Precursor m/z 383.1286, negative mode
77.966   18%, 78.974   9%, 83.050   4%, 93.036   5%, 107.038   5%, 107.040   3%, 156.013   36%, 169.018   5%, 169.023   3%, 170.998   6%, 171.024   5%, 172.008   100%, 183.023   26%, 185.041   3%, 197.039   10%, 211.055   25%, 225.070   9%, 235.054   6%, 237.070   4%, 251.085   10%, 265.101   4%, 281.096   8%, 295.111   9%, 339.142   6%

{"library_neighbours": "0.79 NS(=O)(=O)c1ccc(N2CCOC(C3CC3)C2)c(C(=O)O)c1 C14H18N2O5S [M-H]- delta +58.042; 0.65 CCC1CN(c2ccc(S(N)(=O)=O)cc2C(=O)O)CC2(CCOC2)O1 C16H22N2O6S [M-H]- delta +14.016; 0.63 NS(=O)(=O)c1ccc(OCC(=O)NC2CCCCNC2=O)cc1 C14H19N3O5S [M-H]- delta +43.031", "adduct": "[M-H]-", "formula": "C17H24N2O6S", "smiles": "O=S(N)(=O)c1ccc(N2CC(C)OC3(CCOC(C)C3)C2)c(C(=O)O)c1", "instrument": "Bruker timsTOF Pro 2", "collision_energy": "40 eV", "ccs": "192.6"}
